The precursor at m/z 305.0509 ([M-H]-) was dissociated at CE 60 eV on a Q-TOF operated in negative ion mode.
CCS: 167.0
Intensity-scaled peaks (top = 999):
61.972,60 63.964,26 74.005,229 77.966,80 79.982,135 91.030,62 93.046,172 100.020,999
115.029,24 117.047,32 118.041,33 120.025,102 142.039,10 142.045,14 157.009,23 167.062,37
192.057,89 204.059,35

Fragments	120.025 C7H3FN-, 93.046 C5H5N2-, 91.030 C5H3N2-, 79.982 H2NO2S-, 77.966 NO2S-, 61.972 NOS-
Formula	C13H11FN4O2S
Rdbe	10
Smiles	N#Cc1ccc(CNc2ncccc2S(N)(=O)=O)c(F)c1
